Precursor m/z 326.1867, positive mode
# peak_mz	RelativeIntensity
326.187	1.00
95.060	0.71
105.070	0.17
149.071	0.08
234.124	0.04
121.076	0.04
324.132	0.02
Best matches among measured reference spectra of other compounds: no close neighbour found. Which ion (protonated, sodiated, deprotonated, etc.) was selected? [M+H]+. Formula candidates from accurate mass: C12H23N9S (-0.9 ppm), C19H23N3O2 (+1.2 ppm), C14H26F3N3S (-1.6 ppm), C16H24FN3O3 (-2.3 ppm), C12H20FN9O (+6.0 ppm); 28 CHNOPSFCl formulas within 10 ppm. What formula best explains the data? C19H23N3O2. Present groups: imide; benzene ring; pyrazole. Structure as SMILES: Cc1ccccc1CCCN1C(=O)CC(Cc2cnn(C)c2)C1=O. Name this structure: 3-[(1-methyl-1H-pyrazol-4-yl)methyl]-1-[3-(2-methylphenyl)propyl]pyrrolidine-2,5-dione. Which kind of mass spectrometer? Bruker timsTOF Pro 2. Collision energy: stepped 20/40/60 eV. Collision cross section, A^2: 169.1.
